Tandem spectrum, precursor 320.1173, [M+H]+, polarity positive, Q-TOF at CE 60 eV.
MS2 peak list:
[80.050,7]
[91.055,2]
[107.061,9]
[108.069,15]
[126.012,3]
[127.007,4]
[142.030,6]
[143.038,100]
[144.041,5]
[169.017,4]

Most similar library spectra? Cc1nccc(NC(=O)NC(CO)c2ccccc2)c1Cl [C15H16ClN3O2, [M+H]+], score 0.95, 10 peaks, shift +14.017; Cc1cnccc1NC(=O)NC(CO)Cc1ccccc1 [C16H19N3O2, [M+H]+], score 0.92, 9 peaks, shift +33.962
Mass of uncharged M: 319.1088
Give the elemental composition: C16H18ClN3O2
Structure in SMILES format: Cc1nccc(NC(=O)NC(CO)Cc2ccccc2)c1Cl
